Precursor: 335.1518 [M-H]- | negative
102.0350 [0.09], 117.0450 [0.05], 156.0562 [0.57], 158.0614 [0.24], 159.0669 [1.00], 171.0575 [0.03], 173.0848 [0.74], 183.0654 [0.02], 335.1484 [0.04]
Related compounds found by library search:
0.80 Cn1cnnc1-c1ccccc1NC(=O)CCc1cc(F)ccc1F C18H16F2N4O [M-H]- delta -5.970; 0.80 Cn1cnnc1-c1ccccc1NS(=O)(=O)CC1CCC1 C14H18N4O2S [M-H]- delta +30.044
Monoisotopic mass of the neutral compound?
336.1586
Which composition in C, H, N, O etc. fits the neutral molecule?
C19H20N4O2
Propose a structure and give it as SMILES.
COc1cccc(CCC(=O)Nc2ccccc2-c2nncn2C)c1
MS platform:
Bruker timsTOF Pro 2
Energy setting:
40 eV
Collision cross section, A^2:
179.4
